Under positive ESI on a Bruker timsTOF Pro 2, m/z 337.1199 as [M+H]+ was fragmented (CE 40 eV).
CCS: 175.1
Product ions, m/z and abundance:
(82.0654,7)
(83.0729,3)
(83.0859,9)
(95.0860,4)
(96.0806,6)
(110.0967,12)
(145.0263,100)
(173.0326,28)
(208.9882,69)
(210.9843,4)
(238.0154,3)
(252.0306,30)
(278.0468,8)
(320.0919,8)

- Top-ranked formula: C14H19F3N2O2S
- Can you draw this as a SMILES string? CC(N)C1CCCN(S(=O)(=O)c2ccc(C(F)(F)F)cc2)C1
